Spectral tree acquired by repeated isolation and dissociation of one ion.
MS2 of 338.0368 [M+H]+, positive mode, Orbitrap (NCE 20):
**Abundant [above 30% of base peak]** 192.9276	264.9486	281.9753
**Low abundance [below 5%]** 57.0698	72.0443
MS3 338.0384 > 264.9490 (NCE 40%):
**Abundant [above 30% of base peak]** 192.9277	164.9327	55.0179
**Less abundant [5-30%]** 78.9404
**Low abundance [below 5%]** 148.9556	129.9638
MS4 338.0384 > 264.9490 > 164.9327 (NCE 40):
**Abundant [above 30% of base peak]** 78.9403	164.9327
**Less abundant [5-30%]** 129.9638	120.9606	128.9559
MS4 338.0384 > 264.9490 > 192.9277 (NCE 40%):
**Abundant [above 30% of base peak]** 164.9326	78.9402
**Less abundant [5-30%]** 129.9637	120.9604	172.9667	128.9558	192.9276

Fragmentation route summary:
C13H18Cl2NO3S+ -(C4H11N)-> C9H7Cl2O3S+ -(C4H4O3)-> C5H3Cl2S+
C13H18Cl2NO3S+ -(C4H11N)-> C9H7Cl2O3S+ -(C3H4O2)-> C6H3Cl2OS+
Q: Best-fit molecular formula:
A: C13H17Cl2NO3S
Q: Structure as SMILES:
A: CC(C)(C)NC(=O)CCS(=O)(=O)c1cc(Cl)ccc1Cl
